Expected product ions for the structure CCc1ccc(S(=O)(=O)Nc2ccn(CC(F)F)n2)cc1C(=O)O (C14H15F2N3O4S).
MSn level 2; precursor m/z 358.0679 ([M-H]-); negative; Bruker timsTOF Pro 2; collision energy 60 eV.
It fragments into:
```text
81.0341   100
169.0335   66
105.0717   58
106.0422   28
146.0536   27 = C5H6F2N3-
63.9630   19 = O2S-
167.0175   12 = C8H7O2S-
78.0352   10
126.0472   7 = C5H5FN3-
121.0661   5 = C8H9O-
184.0463   5
184.0413   3
120.0834   3
119.0489   2 = C8H7O-
```
